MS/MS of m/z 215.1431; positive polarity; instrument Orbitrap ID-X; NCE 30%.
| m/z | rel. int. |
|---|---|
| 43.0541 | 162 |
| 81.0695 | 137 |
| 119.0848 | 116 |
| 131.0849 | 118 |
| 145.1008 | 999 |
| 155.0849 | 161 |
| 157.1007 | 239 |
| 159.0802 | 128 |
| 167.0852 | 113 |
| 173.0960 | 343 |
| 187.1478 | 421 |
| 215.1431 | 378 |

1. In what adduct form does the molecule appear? [M+H-2H2O]+
2. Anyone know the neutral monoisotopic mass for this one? 250.1569
3. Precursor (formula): C15H19O+
4. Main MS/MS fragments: 187.1478 C14H19+; 173.0960 C12H13O+; 157.1007 C12H13+; 145.1008 C11H13+; 43.0541 C3H7+
5. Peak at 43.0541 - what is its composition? C3H7+
6. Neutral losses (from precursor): CO (carbon monoxide) to 187.1478
7. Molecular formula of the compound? C15H22O3
8. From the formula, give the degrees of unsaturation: 5
9. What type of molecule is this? Prenol lipids
10. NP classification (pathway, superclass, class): Terpenoids; Sesquiterpenoids
11. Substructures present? ketone; alcohol
12. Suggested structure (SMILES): CC1=CC(=O)C(=C(C)C)CC2(O)C1CCC2(C)O
13. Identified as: Procurcumadiol
